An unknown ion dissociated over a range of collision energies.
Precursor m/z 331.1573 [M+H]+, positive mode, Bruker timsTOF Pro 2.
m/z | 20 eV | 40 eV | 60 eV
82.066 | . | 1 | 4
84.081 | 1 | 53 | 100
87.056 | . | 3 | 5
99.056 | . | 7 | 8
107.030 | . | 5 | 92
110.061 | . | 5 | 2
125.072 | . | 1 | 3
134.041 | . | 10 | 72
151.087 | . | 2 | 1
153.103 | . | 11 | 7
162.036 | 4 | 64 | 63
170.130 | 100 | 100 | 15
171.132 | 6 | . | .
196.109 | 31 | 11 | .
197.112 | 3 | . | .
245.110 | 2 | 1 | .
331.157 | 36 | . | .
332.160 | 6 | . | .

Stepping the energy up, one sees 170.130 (C8H16N3O+) lose its lead to 84.081 (C5H10N+).
Major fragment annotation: 196.109 C9H14N3O2+; 170.130 C8H16N3O+; 162.036 C9H5FNO+; 134.041 C8H5FN+; 84.081 C5H10N+. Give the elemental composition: C17H19FN4O2. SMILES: O=C(c1cc2c(F)cccc2[nH]1)N1CCCC(N2CCNC2=O)C1.
